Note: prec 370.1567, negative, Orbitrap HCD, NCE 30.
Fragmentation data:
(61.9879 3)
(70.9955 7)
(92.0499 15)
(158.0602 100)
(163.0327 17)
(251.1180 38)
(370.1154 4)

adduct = [M-H]-
neutral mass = 371.1634
precursor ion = C23H20N3O2-
formula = C23H21N3O2
rdbe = 15
smiles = CC1(CC(=O)Nc2ccccc2)Nc2ccccc2C(=O)N1c1ccccc1
